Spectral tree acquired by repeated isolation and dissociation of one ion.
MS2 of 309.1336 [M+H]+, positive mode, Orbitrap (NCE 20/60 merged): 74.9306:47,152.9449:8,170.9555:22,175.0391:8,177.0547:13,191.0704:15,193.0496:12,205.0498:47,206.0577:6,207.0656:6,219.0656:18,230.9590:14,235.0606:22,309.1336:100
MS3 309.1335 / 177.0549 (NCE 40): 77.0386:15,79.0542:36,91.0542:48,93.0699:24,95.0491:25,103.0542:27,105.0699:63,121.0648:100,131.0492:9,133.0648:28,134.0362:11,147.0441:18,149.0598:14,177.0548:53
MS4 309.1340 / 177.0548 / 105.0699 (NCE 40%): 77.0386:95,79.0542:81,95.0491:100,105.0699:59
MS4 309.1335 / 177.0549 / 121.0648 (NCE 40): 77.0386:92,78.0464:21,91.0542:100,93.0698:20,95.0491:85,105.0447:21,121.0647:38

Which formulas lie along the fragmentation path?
C16H21O6+, minus C6H12O3 gives C10H9O3+, minus C2O2 gives C8H9O+
1. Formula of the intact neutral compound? C16H20O6
2. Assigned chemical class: Coumarins and derivatives
3. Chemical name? Toddalolactone
4. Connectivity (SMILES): COc1cc2oc(=O)ccc2c(OC)c1CC(O)C(C)(C)O
